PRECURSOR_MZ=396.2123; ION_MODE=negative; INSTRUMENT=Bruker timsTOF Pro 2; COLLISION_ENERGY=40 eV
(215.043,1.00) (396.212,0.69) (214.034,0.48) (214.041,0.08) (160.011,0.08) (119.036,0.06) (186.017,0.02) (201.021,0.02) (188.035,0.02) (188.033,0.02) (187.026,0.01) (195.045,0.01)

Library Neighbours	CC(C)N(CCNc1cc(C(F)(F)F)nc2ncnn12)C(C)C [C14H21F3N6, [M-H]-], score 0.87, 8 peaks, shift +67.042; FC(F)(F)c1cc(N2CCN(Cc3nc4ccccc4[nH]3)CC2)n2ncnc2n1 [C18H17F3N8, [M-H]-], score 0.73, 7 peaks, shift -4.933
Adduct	[M-H]-
Formula	C18H26F3N7
Fragments	214.034 C7H3F3N5-, 119.036 C5H3N4-
Smiles	CN1CCC(CNc2cc(C(F)(F)F)nc3ncnn23)(N2CCCCC2)CC1
